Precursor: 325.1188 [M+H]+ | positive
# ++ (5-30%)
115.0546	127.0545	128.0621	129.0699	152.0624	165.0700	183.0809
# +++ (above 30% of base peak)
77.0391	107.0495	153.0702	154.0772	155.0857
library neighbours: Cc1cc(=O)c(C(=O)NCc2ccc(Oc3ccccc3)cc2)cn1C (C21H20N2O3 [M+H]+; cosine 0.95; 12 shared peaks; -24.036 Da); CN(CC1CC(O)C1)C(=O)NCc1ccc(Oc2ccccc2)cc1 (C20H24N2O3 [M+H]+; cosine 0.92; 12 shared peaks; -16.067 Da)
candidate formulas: C18H16N2O4 (+1.6 ppm), C13H25ClN2OS2 (+5.7 ppm), C9H15F3N8S (+7.0 ppm); 61 CHNOPSFCl formulas within 10 ppm
formula: C18H16N2O4
rdbe: 12
smiles: Cn1oc(C(=O)NCc2ccc(Oc3ccccc3)cc2)cc1=O
instrument: Bruker timsTOF Pro 2
collision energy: 60 eV
ccs: 193.0
